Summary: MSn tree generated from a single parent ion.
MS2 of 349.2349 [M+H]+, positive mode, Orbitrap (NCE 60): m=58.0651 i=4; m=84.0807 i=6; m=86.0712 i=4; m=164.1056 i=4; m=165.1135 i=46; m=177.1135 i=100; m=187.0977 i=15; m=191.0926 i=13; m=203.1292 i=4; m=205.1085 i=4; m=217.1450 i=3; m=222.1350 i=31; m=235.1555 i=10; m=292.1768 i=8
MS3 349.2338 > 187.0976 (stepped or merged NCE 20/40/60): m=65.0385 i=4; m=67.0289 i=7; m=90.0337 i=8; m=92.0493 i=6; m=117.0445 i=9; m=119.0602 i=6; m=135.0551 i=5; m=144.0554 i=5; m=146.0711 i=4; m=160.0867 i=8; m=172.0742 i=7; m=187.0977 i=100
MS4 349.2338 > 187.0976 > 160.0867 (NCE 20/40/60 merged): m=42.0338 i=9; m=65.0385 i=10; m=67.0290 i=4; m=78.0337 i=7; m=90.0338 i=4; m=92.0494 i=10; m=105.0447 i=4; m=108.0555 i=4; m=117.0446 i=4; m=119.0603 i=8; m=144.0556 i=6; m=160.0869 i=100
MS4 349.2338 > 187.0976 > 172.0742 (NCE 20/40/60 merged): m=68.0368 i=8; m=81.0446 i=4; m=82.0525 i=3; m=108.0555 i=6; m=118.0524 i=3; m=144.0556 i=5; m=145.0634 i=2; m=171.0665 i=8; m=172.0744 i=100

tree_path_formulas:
C17H29N6O2+ -(C7H18N2O2)-> C10H11N4+ -(CHN)-> C9H10N3+
C17H29N6O2+ -(C7H18N2O2)-> C10H11N4+ -(CH3)-> C9H8N4+
What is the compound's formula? C17H28N6O2
Putative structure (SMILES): CCCC(=O)NCC(=O)Nc1c(C)nc(N2CCN(C)CC2)nc1C
